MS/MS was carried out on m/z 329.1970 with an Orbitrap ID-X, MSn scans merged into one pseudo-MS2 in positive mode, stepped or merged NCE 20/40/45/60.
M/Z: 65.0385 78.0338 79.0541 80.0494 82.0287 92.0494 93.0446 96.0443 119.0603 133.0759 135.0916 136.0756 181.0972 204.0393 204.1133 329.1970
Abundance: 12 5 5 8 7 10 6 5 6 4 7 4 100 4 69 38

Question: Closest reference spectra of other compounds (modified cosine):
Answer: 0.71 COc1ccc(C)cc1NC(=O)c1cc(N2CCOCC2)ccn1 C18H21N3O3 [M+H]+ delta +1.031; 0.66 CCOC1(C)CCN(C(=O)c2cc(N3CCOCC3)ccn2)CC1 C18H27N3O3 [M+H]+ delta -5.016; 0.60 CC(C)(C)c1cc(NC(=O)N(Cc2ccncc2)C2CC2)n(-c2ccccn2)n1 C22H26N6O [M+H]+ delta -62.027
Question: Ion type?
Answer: [M+H-H2O]+
Question: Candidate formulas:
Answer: C18H26N4O3 (-0.6 ppm), C9H28FN8O3P (-0.9 ppm), C15H27FN4O4 (-3.9 ppm); 16 CHNOPSFCl formulas within 5 ppm
Question: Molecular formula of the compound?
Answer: C18H26N4O3
Question: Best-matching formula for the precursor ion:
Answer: C18H25N4O2+
Question: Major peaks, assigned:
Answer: 204.1133 C11H14N3O+, 181.0972 C9H13N2O2+, 92.0494 C6H6N+
Question: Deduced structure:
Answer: CC(=O)NC1(C(=O)Nc2ccc(N3CCOCC3)cn2)CCCCC1
